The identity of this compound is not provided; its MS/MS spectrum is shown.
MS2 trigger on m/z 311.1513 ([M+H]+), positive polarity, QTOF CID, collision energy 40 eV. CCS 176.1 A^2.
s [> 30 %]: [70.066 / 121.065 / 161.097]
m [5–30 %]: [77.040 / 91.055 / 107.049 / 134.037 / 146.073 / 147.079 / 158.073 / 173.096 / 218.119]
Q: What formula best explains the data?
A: C17H18N4O2
Q: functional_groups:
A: amide; methoxy; nitrile; benzene ring; pyrrolidine; imidazole
Q: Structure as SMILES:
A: COc1cccc(C2CCCN2C(=O)Cn2ccnc2C#N)c1
